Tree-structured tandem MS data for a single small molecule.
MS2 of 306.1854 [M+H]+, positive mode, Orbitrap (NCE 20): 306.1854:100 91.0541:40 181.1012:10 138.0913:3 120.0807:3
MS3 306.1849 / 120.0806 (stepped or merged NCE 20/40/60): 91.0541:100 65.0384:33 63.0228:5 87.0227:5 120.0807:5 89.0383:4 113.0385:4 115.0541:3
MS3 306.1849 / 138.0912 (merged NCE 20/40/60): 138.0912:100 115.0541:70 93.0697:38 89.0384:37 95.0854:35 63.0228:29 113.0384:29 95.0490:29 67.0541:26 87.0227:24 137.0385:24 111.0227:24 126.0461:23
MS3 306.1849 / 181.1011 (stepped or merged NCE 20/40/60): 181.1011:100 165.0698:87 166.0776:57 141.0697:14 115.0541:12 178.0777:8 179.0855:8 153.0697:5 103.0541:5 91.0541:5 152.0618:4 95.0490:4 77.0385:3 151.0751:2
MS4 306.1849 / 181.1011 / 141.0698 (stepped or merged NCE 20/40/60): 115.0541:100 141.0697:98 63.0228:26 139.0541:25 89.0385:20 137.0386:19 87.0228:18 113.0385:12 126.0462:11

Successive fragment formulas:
C21H24NO+, minus C13H14O gives C8H10N+
C21H24NO+, minus C13H12 gives C8H12NO+
C21H24NO+, minus C7H11NO gives C14H13+, minus C3H4 gives C11H9+
Q: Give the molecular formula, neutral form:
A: C21H23NO
Q: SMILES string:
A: O=C(C1CC=CCC1)N(Cc1ccccc1)Cc1ccccc1
